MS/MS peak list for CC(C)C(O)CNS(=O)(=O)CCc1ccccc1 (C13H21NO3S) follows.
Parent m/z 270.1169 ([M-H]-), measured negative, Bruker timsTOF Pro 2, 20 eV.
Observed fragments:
productMz 64.970, rel 0.240, ann HO2S-; productMz 75.985, rel 0.128, ann CH2NOS-; productMz 100.076, rel 0.087, ann C5H10NO-; productMz 102.092, rel 0.380, ann C5H12NO-; productMz 148.040, rel 0.043; productMz 148.043, rel 0.052, ann C5H10NO2S-; productMz 166.055, rel 1.000, ann C5H12NO3S-
Ion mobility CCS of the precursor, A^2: 167.3
